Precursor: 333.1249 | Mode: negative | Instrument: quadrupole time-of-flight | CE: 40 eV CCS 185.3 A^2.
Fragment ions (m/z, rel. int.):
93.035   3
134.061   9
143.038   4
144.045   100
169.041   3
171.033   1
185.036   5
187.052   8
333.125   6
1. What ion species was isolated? [M-H]-
2. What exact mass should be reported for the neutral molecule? 334.1317
3. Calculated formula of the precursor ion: C20H17N2O3-
4. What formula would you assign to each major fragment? 187.052 C10H7N2O2-, 185.036 C10H5N2O2-, 169.041 C10H5N2O-, 144.045 C9H6NO-, 143.038 C9H5NO-, 134.061 C8H8NO-
5. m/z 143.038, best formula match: C9H5NO-
6. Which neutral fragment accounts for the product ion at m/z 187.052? C10H10O
7. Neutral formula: C20H18N2O3
8. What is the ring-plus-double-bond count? 13
9. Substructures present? amide, benzene ring, pyridine
10. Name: N-(4-methyl-3,4-dihydro-2H-1-benzopyran-4-yl)-1-oxo-1,2-dihydroisoquinoline-4-carboxamide
11. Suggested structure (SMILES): CC1(NC(=O)c2c[nH]c(=O)c3ccccc23)CCOc2ccccc21
